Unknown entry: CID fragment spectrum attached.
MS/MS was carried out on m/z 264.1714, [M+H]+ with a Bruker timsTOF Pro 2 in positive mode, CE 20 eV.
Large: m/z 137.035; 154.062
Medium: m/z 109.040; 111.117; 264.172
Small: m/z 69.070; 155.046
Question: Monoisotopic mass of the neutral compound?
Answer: 263.1634
Question: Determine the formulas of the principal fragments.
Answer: 154.062 C6H8N3O2+, 137.035 C6H5N2O2+, 109.040 C5H5N2O+
Question: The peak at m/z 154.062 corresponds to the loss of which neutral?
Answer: C8H14
Question: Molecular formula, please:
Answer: C14H21N3O2
Question: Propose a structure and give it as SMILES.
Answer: c1ncc(OC)nc1C(=O)NC1C(C)CCCC1C
Question: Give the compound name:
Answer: N-(2,6-dimethylcyclohexyl)-6-methoxypyrazine-2-carboxamide
